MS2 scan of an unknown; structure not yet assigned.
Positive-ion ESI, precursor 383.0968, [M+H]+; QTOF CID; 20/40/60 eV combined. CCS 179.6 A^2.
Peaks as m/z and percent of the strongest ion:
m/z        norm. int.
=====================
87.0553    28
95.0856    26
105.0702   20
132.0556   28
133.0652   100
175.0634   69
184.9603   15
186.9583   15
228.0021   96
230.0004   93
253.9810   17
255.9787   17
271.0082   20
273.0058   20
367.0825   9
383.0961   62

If [M+H]+ is correct, the neutral compound is 383.0968 - 1.0073 = 382.0895 Da.
Allowing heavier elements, C17H23BrN2O3 fits at +0.8 ppm (RDBE 7).
Proposed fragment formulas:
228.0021 C9H11BrNO+, loss of C8H13NO2
175.0634 C10H9NO2+, loss of C7H15BrNO
133.0652 C9H9O+, loss of C8H15BrN2O2
132.0556 C9H8O+, loss of C8H16BrN2O2
105.0702 C8H9+, loss of C9H15BrN2O3
95.0856 C7H11+, loss of C10H13BrN2O3
87.0553 C3H7N2O+, loss of C14H17BrO2
Cleaved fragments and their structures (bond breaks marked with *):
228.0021 *N1CCOc2cc(Br)ccc2C1
175.0634 *C(=O)N1CCOc2cc(*)ccc2C1
95.0856 *CCC1CCCC1*
Record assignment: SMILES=O=C(NC1CCCC1CCO)N1CCOc2cc(Br)ccc2C1; formula=C17H23BrN2O3
